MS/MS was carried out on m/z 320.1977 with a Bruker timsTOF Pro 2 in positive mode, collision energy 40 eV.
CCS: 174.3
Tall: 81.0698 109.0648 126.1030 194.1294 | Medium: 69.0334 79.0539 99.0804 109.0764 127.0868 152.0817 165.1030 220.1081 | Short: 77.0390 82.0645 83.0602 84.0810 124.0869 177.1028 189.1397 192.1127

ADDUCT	[M+H]+
FORMULA	C17H25N3O3
SMILES	O=C(N1CCCC(c2noc(C3CC3)n2)C1)C1(O)CCCCC1
